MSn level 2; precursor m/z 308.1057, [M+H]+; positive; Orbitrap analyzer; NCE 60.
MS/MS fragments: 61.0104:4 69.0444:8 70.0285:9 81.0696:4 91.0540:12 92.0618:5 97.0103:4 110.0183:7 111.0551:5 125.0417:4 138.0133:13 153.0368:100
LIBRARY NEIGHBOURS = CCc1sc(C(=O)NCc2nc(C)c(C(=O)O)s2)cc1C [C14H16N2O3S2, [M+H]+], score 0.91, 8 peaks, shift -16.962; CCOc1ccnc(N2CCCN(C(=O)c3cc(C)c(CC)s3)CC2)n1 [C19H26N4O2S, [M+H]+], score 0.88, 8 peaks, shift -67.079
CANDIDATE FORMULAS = C17H13F4N (0.0 ppm), C15H10FN7 (+0.8 ppm), C8H20Cl2FN5O2 (+2.0 ppm), C14H17N3O3S (-2.1 ppm), C16H18ClNO3 (+2.9 ppm); 23 CHNOPSFCl formulas within 5 ppm
FORMULA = C14H17N3O3S
FRAGMENTS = 153.0368 C8H9OS+; 138.0133 C7H6OS+; 110.0183 C6H6S+; 70.0285 C3H4NO+; 69.0444 C3H5N2+
SMILES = CCc1sc(C(=O)N2CCN3C(=O)NC(=O)C3C2)cc1C
